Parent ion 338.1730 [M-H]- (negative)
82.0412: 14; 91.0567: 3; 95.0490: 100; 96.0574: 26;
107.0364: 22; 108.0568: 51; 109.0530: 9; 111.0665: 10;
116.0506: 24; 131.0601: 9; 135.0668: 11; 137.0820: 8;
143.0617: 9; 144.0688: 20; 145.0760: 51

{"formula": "C17H21N7O", "smiles": "Cc1cccc2nc(CNC(=O)C3Cn4c(C)nnc4CN3)n(C)c12", "instrument": "Bruker timsTOF Pro 2", "collision_energy": "60 eV", "ccs": "188.8"}
